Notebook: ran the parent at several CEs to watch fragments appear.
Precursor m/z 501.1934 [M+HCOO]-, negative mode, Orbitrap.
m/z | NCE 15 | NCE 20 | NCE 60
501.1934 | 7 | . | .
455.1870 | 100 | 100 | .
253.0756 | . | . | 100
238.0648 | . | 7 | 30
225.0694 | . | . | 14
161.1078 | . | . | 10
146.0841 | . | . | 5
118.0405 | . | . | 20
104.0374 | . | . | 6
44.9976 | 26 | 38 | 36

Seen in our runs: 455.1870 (C22H27N6O3S-) tops the low-energy scan, 253.0756 (C10H13N4O2S-) tops the high-energy scan.
1. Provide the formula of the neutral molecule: C22H28N6O3S
2. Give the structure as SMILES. c1ccc(CNC(=O)C2CCN(S(=O)(=O)c3ccc4c(c3)nnn4C(C)CC)CC2)cn1
3. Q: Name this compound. 1-{[1-(BUTAN-2-YL)-1H-1,2,3-BENZOTRIAZOL-5-YL]SULFONYL}-N-[(PYRIDIN-3-YL)METHYL]PIPERIDINE-4-CARBOXAMIDE
